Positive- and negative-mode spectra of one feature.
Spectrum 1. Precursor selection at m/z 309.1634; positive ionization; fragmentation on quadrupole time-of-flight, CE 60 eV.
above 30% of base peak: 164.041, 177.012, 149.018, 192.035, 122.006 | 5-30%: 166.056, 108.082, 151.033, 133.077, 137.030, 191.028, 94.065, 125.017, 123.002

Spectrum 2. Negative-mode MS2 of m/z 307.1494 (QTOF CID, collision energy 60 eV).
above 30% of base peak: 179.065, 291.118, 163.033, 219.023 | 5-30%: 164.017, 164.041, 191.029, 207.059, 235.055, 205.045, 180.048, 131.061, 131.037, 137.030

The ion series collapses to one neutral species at 308.1561 from 309.1634 as [M+H]+; 308.1567 from 307.1494 as [M-H]-.
{"formula": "C16H24N2O2S", "fragments": "from the [M+H]+ precursor, 192.035 C9H8N2OS+; 177.012 C8H5N2OS+; 166.056 C8H10N2S+; 164.041 C8H8N2S+; 149.018 C7H5N2S+", "smiles": "CCC(C)C(OC)C(=O)Nc1cc(C(C)(C)C)sc1C#N"}
